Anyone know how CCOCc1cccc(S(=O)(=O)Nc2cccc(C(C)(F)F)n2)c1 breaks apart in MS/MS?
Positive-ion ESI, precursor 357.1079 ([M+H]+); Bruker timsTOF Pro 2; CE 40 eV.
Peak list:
138.059:100
89.039:53
109.045:35
245.089:25
107.050:20
158.065:15
165.070:15
111.048:14
94.053:12 = C5H6N2+
108.069:11
207.092:11
225.083:11
135.081:10
311.067:10 = C14H13F2N2O2S+
119.061:8 = C7H7N2+
227.099:7
Ion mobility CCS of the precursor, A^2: 178.6
